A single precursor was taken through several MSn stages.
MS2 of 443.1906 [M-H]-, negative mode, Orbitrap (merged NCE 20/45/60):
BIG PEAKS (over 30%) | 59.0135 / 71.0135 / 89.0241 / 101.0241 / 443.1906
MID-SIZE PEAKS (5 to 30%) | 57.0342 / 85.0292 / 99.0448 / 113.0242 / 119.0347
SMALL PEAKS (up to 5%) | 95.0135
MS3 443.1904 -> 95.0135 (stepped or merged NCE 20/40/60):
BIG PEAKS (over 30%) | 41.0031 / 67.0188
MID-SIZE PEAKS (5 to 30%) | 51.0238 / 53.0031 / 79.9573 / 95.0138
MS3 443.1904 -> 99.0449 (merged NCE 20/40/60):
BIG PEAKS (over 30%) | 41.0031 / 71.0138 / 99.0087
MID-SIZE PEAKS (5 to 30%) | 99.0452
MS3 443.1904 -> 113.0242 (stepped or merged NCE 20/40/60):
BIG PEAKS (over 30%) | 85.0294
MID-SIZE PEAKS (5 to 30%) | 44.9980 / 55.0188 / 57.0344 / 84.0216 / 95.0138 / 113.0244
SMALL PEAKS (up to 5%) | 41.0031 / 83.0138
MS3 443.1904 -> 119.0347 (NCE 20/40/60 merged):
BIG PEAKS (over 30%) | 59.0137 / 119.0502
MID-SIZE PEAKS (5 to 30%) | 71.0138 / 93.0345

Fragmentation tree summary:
C21H31O10- -(C16H28O8)-> C5H3O2-
C21H31O10- -(C16H24O8)-> C5H7O2-
C21H31O10- -(C16H26O7)-> C5H5O3-
C21H31O10- -(C17H24O6)-> C4H7O4-
- Top-ranked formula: C21H32O10
- Canonical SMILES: CC(C=CC1(O)C2(C)COC1(C)CC(OC1OC(CO)C(O)C(O)C1O)C2)=CC(=O)O
